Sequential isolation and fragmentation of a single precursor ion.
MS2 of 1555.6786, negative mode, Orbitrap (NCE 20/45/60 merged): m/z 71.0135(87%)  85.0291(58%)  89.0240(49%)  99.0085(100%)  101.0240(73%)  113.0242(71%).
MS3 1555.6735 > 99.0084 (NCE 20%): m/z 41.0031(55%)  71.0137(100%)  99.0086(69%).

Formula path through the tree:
C71H111O37- -(C67H108O34)-> C4H3O3-
- Which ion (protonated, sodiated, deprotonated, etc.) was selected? [M-H]-
- MolecularFormula: C71H112O37
- Biosynthetic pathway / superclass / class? Terpenoids > Triterpenoids
- Assigned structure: CC1OC(OC2C(C)OC(OC(=O)C34CCC(C)(C)CC3C3=CCC5C6(C)CCC(OC7OC(C(=O)O)C(O)C(O)C7OC7OC(CO)C(O)C(O)C7O)C(C)(C=O)C6CCC5(C)C3(C)CC4O)C(OC3OC(C)C(OC4OCC(O)C(OC5OC(CO)C(O)C(O)C5O)C4O)C(O)C3O)C2O)C(O)C(O)C1O
- What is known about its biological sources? Gypsophila vaccaria
